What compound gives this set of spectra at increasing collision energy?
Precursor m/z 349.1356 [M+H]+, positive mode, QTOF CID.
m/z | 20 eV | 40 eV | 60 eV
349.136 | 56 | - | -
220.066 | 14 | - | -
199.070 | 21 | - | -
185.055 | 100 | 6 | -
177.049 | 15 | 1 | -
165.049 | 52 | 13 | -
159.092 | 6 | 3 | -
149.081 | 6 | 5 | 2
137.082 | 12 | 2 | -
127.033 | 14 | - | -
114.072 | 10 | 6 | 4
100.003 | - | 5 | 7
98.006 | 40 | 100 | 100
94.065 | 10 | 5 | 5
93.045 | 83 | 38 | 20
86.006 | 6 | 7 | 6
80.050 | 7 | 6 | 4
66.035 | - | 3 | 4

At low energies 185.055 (C8H10FN2S+) dominates the spectrum; 98.006 (C4H4NS+) does so at high energies.
Question: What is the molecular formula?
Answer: C14H17FN8S
Question: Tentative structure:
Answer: CN(CC1CC(F)CN1Cc1nccs1)c1ccc2nnnn2n1
